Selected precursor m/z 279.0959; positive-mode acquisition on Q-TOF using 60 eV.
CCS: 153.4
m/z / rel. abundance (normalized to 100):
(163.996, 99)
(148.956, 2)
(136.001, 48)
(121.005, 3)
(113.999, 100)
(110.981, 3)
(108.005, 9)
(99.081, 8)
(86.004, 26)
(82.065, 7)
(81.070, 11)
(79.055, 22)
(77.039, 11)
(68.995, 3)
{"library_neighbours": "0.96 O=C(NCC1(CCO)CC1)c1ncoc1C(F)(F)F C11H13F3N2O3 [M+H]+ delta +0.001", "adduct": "[M+H]+", "neutral_mass": "278.0878", "candidate_formulas": "C11H13F3N2O3 (+2.9 ppm), C16H19ClS (-3.5 ppm), C9H15F5N2S (+3.6 ppm), C11H16ClF5 (+9.2 ppm); 32 CHNOPSFCl formulas within 10 ppm", "formula": "C11H13F3N2O3", "groups": "amide, trifluoromethyl", "smiles": "CC1(CNC(=O)c2ncoc2C(F)(F)F)CCCO1"}
